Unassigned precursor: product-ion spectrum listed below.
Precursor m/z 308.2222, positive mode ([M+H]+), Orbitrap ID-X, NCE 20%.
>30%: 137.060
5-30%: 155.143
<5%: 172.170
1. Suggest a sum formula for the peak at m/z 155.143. C10H19O+
2. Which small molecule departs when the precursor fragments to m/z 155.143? C8H11NO2
3. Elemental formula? C18H29NO3
4. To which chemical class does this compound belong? Benzenoids > Phenols
5. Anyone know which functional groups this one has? amide; phenol; methoxy; benzene ring; long alkyl chain
6. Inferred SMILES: C(=O)(CCCCCCCCC)NCc1ccc(O)c(OC)c1
7. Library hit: n-vanillyldecanamide
8. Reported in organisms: Capsicum annuum
